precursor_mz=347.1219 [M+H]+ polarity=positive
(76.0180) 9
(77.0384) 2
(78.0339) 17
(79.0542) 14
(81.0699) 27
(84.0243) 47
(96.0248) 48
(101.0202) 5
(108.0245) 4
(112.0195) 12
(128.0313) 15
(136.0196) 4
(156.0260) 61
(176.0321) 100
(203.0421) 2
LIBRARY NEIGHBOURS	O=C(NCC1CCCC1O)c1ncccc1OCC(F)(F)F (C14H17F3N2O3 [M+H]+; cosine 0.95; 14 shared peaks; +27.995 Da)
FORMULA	C15H17F3N2O4
FRAGMENTS	176.0321 C7H5F3NO+; 156.0260 C7H4F2NO+; 81.0699 C6H9+
SMILES	O=C(NC1CCC(C(=O)O)CC1)c1ncccc1OCC(F)(F)F
INSTRUMENT	Bruker timsTOF Pro 2
COLLISION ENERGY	60 eV
CCS	173.9
